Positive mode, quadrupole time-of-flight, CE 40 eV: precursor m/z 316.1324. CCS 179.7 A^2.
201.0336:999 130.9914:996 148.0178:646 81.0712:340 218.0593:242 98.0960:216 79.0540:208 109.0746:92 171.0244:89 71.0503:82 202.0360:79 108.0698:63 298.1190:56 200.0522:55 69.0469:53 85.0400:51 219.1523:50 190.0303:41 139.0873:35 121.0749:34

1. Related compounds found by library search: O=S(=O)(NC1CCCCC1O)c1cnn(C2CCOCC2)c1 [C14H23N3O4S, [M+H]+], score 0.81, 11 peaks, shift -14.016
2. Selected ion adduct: [M+H]+
3. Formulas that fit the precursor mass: C16H18ClN5 (+0.2 ppm), C13H21N3O4S (-0.5 ppm), C12H19FN5O2P (-2.9 ppm), C15H22ClNO4 (+4.4 ppm); 46 CHNOPSFCl formulas within 10 ppm
4. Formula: C13H21N3O4S
5. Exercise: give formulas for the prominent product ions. 218.0593 C7H12N3O3S+; 201.0336 C7H9N2O3S+; 148.0178 C3H6N3O2S+; 130.9914 C3H3N2O2S+; 81.0712 C6H9+
6. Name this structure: 1-(oxolan-3-yl)-N-[(1r,4r)-4-hydroxycyclohexyl]-1H-pyrazole-4-sulfonamide
7. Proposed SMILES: O=S(=O)(NC1CCC(O)CC1)c1cnn(C2CCOC2)c1
